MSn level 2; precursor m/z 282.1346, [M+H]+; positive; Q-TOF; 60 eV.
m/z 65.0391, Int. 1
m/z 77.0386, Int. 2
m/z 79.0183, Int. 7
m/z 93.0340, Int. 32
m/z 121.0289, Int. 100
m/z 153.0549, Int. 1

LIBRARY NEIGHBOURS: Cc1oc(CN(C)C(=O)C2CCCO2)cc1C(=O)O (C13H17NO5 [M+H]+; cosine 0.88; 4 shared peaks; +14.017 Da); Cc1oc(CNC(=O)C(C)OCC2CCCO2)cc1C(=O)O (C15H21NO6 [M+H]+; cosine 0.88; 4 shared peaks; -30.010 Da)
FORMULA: C14H19NO5
FRAGMENTS: 121.0289 C7H5O2+, 93.0340 C6H5O+, 79.0183 C5H3O+
SMILES: c1c(CN(C)C(=O)C2(CO)CC2)oc(C)c1C(=O)OC
